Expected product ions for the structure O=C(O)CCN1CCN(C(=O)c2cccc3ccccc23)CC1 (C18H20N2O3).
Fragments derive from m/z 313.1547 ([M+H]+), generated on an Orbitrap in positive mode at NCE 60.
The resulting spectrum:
103.0538 (25), 117.0695 (34), 127.0539 (116, C10H7+), 145.0644 (999), 155.0488 (811, C11H7O+), 155.0602 (368)
